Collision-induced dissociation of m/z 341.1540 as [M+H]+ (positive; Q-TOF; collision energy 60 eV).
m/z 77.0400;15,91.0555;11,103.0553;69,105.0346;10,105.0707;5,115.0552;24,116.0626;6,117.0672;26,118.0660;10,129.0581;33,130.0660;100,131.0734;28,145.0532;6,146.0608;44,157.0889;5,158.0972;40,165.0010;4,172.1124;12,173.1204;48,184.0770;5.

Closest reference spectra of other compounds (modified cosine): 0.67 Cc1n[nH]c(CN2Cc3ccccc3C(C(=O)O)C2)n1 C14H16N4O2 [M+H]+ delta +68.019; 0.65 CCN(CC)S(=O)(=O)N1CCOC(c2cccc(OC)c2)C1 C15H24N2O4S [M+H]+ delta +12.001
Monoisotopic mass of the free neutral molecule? 340.1457
What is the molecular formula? C16H24N2O4S
Peak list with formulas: 173.1204 C12H15N+; 158.0972 C11H12N+; 130.0660 C9H8N+; 129.0581 C9H7N+; 103.0553 C8H7+
2D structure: COC(C)(C)C(=O)N1CCc2c(cccc2S(=O)(=O)N(C)C)C1
